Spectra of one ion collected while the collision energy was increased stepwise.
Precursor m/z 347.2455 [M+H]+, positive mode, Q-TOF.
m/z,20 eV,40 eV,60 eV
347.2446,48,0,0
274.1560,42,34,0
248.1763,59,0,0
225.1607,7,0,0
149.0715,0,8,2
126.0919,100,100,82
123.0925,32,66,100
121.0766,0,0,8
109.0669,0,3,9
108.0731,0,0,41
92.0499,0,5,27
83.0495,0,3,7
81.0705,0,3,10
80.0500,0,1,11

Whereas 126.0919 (C7H12NO+) is the most intense fragment under gentle conditions, 123.0925 (C7H11N2+) prevails under harsh ones.
FRAGMENTS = 274.1560 C15H20N3O2+, 248.1763 C14H22N3O+, 126.0919 C7H12NO+, 123.0925 C7H11N2+, 92.0499 C6H6N+, 80.0500 C5H6N+
FORMULA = C19H30N4O2
SMILES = C1CCC(CC(=O)N(C)c2ccc(C)cn2)CN1C(=O)NCC(C)C
NAME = 3-{[methyl(5-methylpyridin-2-yl)carbamoyl]methyl}-N-(2-methylpropyl)piperidine-1-carboxamide
